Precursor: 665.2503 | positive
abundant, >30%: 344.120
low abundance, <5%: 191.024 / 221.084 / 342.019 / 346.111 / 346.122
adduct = [2M+Na]+
formula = C16H20FN3OS
precursor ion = C32H40F2N6NaO2S2+
smiles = Cc1nc(C(C)NC(=O)NCCCc2cccc(F)c2)cs1
instrument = Bruker timsTOF Pro 2
collision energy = 40 eV
ccs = 240.8
